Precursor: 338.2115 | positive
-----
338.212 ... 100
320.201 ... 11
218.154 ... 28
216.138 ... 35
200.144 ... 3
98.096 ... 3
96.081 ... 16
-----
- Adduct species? [M+H]+
- Best-fit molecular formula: C22H27NO2
- NEUTRAL_LOSSES: H2O (water) to 320.201
- Natural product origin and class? Alkaloids / Lysine alkaloids
- Structural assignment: CN1C(CC(=O)c2ccccc2)CCCC1CC(O)c1ccccc1
- Which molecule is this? lobeline
- Which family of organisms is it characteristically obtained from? Campanulaceae
- Instrument: Orbitrap ID-X
- Energy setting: NCE 20%
